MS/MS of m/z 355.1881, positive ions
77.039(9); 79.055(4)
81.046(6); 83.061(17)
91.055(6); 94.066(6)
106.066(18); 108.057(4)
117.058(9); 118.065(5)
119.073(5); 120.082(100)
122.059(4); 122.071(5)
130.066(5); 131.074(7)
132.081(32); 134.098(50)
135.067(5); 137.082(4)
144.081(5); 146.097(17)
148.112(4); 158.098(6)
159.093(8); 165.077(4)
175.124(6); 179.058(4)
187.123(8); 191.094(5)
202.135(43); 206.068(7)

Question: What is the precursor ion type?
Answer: [M+H]+
Question: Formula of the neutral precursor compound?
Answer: C18H22N6O2
Question: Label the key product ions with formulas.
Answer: 146.097 C10H12N+; 134.098 C9H12N+; 132.081 C9H10N+; 120.082 C8H10N+; 106.066 C7H8N+
Question: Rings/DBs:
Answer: 11
Question: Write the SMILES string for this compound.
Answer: Cc1ccc(C2CCN(c3nc4c(c(=O)[nH]c(=O)n4C)n3C)CC2)cn1
Question: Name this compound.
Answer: 3,7-dimethyl-8-[4-(6-methylpyridin-3-yl)piperidin-1-yl]-2,3,6,7-tetrahydro-1H-purine-2,6-dione
Question: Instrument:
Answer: Bruker timsTOF Pro 2
Question: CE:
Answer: 60 eV
Question: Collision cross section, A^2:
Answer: 195.2
